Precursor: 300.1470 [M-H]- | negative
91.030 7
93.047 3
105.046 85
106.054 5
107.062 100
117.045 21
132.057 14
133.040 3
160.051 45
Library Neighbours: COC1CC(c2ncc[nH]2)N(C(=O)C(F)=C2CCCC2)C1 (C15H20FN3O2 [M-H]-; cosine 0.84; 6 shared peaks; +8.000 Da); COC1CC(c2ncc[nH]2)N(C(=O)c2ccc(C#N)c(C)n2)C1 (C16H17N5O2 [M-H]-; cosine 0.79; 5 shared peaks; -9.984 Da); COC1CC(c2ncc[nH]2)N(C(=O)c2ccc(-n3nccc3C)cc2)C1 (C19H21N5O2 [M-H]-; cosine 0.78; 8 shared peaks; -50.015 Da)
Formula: C15H19N5O2
Fragments: 160.051 C8H6N3O-, 132.057 C7H6N3-, 117.045 C7H5N2-, 107.062 C6H7N2-, 105.046 C6H5N2-
Groups: amide, methoxy, pyrrolidine, imidazole, pyrimidine
Smiles: c1(C(=O)N2CC(OC)CC2c2ncc[nH]2)cnc(C)nc1C
Instrument: Bruker timsTOF Pro 2
Collision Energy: 60 eV
Ccs: 169.8
